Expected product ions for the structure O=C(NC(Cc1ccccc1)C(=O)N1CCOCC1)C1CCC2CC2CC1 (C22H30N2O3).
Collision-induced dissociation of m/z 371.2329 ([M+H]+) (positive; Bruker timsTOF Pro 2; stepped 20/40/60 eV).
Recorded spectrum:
strong (>30%): 88.076 [C4H10NO+] 120.081 [C8H10N+]
medium (5-30%): 67.054 [C5H7+] 103.054 [C8H7+] 109.101 [C8H13+] 256.170 [C17H22NO+] 284.165 [C18H22NO2+]
weak (<5%): 81.070 [C6H9+] 93.070 [C7H9+] 137.096 [C9H13O+]
CCS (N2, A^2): 193.6
